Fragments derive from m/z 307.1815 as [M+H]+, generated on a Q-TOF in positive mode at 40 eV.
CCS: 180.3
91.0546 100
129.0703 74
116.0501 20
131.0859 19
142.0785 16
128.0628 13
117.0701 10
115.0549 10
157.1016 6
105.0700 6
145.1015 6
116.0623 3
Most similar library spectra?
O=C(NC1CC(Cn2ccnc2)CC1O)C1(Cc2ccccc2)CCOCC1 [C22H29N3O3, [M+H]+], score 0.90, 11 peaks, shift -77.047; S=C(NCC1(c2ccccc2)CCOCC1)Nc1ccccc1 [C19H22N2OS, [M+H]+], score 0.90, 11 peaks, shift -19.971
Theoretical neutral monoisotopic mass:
306.1732
Possible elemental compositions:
C17H23FN2O2 (-0.4 ppm), C7H21F3N8O2 (+0.9 ppm), C12H24ClFN6 (+2.4 ppm), C20H22N2O (+3.3 ppm); 17 CHNOPSFCl formulas within 10 ppm
Which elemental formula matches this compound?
C20H22N2O
Which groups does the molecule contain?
secondary amine; nitrile; benzene ring
Structure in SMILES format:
c1ccccc1C1(CNCc2ccc(C#N)cc2)CCOCC1
